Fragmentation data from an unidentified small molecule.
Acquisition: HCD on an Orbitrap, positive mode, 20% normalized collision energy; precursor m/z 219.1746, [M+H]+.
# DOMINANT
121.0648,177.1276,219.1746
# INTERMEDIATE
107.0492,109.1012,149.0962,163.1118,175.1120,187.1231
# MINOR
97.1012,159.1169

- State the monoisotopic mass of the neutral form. 218.1671
- Write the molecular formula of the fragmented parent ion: C15H23O+
- Write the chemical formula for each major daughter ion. 177.1276 C12H17O+; 163.1118 C11H15O+; 121.0648 C8H9O+
- What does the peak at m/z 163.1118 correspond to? C11H15O+
- What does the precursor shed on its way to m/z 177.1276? C3H6
- What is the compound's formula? C15H22O
- Double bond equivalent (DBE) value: 5
- Compound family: Prenol lipids / Sesquiterpenoids
- How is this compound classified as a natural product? Terpenoids; Sesquiterpenoids
- Can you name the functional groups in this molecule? ketone
- Known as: Aristolone
- In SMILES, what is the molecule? CC1CCCC2=CC(=O)C3C(C3(C)C)C21C
- Which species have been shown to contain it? Laurencia similis, Cyperus rotundus, Axinyssa isabela, among others
